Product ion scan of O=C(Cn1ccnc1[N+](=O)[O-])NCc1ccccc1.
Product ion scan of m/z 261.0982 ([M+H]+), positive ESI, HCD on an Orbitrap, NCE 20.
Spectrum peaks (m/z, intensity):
54.034:4 69.044:8 91.054:100 95.049:6 98.047:2 106.065:3 107.049:29 118.065:2 119.073:5 147.068:11 148.075:26 214.098:4 215.105:4 261.098:16
